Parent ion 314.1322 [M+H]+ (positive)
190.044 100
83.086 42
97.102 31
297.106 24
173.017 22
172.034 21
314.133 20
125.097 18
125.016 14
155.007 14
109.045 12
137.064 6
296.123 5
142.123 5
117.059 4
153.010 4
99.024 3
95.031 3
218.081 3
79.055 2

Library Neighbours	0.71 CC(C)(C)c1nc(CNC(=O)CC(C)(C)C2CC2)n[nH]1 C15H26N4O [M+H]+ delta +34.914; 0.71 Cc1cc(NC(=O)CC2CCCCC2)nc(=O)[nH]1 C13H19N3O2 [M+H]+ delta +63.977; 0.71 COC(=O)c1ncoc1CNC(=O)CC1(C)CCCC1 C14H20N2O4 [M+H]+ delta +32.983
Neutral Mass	313.1245
Formula	C16H21ClFNO2
Groups	amide, alcohol, benzene ring, aryl fluoride, aryl chloride
Smiles	CC1(CC(=O)NC(CO)c2cccc(Cl)c2F)CCCC1
Instrument	Bruker timsTOF Pro 2
Collision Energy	20/40/60 eV combined
Ccs	173.3
